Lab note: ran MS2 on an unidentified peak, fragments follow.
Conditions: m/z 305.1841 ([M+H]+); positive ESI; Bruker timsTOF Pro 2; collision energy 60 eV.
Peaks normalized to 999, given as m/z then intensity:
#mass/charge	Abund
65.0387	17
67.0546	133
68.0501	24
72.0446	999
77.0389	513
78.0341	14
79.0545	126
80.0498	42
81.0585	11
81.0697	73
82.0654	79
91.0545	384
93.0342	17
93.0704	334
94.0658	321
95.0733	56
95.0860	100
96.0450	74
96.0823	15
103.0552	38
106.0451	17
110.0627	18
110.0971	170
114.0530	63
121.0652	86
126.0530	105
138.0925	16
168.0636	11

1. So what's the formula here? C15H23F3N2O
2. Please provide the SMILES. NC1C2CCC(C2)C1C(=O)N(CCC(F)(F)F)CC1CC1
3. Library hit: 3-amino-N-(cyclopropylmethyl)-N-(3,3,3-trifluoropropyl)bicyclo[2.2.1]heptane-2-carboxamide
